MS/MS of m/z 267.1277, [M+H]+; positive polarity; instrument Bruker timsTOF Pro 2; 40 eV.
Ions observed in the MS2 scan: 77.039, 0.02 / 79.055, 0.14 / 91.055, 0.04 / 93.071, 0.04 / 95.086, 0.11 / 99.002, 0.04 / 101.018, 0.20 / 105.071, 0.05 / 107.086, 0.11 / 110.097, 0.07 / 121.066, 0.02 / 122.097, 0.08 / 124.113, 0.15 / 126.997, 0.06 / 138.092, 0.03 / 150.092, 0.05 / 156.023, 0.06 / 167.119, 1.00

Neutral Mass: 266.1201
Formula: C12H18N4OS
Fragments: 167.119 C9H15N2O+, 124.113 C8H14N+, 101.018 C3H5N2S+
Smiles: Cc1nnc(C(=O)NCC23CCCC2NCC3)s1
